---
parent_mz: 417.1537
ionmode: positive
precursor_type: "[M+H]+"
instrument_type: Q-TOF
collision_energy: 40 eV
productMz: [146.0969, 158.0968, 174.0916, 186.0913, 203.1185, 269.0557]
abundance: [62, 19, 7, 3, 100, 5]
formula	C21H19F3N4O2
rdbe	13
groups	amide, tertiary amine, benzene ring, pyrrolidine, trifluoromethyl
smiles	NC(=O)C1(c2ccccc2)CCN(Cc2nc(-c3cccc(C(F)(F)F)c3)no2)C1
